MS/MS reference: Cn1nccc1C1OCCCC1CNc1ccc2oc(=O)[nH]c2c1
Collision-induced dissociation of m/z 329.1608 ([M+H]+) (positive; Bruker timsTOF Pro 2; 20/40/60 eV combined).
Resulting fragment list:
> 80.0500 (2.1) C5H6N+
> 83.0612 (3.2) C4H7N2+
> 92.0499 (2.4) C6H6N+
> 94.0654 (2.2) C6H8N+
> 95.0608 (6.6) C5H7N2+
> 107.0624 (2.4) C6H7N2+
> 108.0449 (2.0) C6H6NO+
> 120.0448 (4.6) C7H6NO+
> 121.0764 (4.2) C7H9N2+
> 122.0836 (2.8) C7H10N2+
> 135.0319 (11.3)
> 163.0507 (93.0) C8H7N2O2+
> 167.1184 (100.0) C9H15N2O+
> 329.1617 (9.2) C17H21N4O3+
